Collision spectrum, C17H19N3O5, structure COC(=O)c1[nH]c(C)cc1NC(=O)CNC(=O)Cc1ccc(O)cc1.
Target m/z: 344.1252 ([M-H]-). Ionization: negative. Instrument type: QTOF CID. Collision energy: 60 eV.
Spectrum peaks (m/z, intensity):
[78.035, 12] C5H4N-
[93.046, 8] C5H5N2-
[95.062, 100] C5H7N2-
[105.046, 28] C6H5N2-
[121.042, 27] C6H5N2O-
[133.042, 4] C7H5N2O-
[148.052, 4] C7H6N3O-
[149.034, 5]
[150.068, 25] C7H8N3O-
[162.044, 40] C8H6N2O2-
[178.062, 61] C8H8N3O2-
Collision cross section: 171.5
